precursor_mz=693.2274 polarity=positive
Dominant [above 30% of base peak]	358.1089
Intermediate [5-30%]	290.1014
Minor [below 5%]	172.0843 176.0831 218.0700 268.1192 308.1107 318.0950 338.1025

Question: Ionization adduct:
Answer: [2M+Na]+
Question: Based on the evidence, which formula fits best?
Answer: C15H15F2N5O2
Question: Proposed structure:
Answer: O=C(Nc1ncccc1OC(F)F)c1ccc(N2CCCC2)nn1
Question: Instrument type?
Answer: Bruker timsTOF Pro 2
Question: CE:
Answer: 60 eV
Question: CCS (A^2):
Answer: 275.0
